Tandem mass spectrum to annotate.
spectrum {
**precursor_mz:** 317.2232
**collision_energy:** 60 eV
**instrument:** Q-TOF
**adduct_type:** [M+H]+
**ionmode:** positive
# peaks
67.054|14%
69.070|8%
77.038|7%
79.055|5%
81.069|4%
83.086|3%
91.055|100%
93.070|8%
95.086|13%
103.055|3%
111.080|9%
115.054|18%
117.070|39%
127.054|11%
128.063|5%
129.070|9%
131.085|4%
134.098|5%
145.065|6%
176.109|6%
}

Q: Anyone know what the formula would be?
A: C19H28N2O2
Q: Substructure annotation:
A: lactam, secondary amine, benzene ring
Q: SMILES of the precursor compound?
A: CC(NCC1CC(=O)N(C)C1c1ccccc1)C1CCOCC1
